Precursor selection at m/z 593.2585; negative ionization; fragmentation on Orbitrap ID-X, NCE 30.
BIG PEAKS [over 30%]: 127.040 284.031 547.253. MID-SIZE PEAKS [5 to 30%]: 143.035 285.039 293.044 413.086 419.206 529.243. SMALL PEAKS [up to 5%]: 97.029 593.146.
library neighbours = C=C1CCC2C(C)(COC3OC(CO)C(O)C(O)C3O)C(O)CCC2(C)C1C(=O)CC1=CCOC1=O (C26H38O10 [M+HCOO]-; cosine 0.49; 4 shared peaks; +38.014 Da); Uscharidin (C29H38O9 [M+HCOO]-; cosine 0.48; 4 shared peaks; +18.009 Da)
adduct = [M+HCOO]-
neutral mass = 548.2621
candidate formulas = C21H40F3N4O7P (+3.0 ppm), C29H40O10 (-3.4 ppm), C19H37N10O7P (+3.4 ppm); 174 CHNOPSFCl formulas within 5 ppm
formula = C29H40O10
precursor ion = C30H41O12-
class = Lipids and lipid-like molecules > Steroids and steroid derivatives > Steroid lactones
smiles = CC1CC(O)C2(O)OC3CC4(C=O)C(CCC5C4CCC4(C)C(O)(C6=CC(=O)OC6)CCC54O)CC3OC2O1
